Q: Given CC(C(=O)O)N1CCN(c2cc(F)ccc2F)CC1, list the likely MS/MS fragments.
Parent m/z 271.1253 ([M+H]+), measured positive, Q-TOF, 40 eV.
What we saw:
strong (>30%): 225.1202 [C12H15F2N2+] 196.0813 [C10H10F2N2+] 168.0626 [C9H8F2N+] 156.0627 [C8H8F2N+] 140.0315 [C7H4F2N+] 84.0811 [C5H10N+]
medium (5-30%): 109.0456 70.0656 [C4H8N+]
weak (<5%): 210.0962 [C11H12F2N2+] 181.0572 [C9H7F2N2+] 136.0562 [C8H7FN+] 135.0487
CCS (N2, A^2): 160.1
